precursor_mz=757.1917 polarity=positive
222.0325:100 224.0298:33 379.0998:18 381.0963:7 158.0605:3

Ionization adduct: [2M+H]+
Molecular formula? C17H19ClN4O2S
Identify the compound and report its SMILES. CCCCc1nnc(NC(=O)c2ccc(Cl)c(N3CCCC3=O)c2)s1
What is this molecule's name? N-(5-butyl-1,3,4-thiadiazol-2-yl)-4-chloro-3-(2-oxopyrrolidin-1-yl)benzamide
MS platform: Bruker timsTOF Pro 2
Energy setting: 60 eV
CCS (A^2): 274.0
